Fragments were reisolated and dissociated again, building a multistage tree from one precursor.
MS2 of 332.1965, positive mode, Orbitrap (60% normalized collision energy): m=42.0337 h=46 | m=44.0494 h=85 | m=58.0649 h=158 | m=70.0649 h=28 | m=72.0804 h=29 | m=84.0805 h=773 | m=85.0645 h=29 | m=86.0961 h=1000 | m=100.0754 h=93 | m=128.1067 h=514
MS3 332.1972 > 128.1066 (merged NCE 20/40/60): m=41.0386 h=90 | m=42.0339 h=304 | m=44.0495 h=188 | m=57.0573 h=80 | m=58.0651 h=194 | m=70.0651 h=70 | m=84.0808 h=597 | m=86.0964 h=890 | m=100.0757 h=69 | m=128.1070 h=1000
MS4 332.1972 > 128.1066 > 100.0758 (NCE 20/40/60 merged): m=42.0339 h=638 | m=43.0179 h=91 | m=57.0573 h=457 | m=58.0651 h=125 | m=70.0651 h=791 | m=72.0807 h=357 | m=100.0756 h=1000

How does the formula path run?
C18H26N3O3+ -(C11H12N2O2)-> C7H14NO+ -(C2H4)-> C5H10NO+
adduct: [M+H]+
formula: C18H25N3O3
smiles: CC1CN(CC(=O)Nc2ccccc2N2CCCC2=O)CCCO1
